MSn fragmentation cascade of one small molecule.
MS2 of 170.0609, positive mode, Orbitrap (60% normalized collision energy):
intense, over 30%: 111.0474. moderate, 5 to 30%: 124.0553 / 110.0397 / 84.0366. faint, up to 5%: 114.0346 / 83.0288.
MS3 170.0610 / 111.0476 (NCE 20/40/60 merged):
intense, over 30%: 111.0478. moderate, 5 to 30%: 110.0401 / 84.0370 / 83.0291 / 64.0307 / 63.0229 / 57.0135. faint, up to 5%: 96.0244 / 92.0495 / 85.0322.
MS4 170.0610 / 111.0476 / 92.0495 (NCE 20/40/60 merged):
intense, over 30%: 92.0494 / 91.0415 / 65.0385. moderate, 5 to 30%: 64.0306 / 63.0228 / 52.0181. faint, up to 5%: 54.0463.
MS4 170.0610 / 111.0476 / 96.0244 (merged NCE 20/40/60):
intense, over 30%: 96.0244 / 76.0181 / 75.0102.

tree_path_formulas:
C8H9FNO2+, minus C2H3O2 gives C6H6FN+, minus F gives C6H6N+
C8H9FNO2+, minus C2H3O2 gives C6H6FN+, minus CH3 gives C5H3FN+
Ionization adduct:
[M+H]+
Formula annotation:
C8H8FNO2
2D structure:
O=C(O)CCc1cncc(F)c1
